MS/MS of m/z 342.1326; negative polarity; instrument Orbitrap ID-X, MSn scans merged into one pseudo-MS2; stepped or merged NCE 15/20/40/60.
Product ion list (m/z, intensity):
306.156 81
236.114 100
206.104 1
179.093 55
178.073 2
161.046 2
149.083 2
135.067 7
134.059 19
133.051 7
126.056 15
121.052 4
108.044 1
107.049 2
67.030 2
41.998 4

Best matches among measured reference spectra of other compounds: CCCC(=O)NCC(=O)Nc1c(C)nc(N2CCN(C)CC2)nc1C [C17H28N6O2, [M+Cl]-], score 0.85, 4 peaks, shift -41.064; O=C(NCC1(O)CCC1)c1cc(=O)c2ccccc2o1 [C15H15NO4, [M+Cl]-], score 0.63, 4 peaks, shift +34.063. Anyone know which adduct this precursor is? [M+Cl]-. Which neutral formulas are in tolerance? C14H24ClF2N3 (+1.7 ppm), C14H29NO2S2 (-2.5 ppm), C14H21N5O3 (-4.0 ppm); 9 CHNOPSFCl formulas within 5 ppm. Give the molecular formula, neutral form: C14H21N5O3. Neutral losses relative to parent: ClH (hydrogen chloride) to 306.156. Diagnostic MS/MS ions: 41.998 = cyanate. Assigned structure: CCCC(=O)NCC(=O)Nc1cnc(N2CCOCC2)nc1.
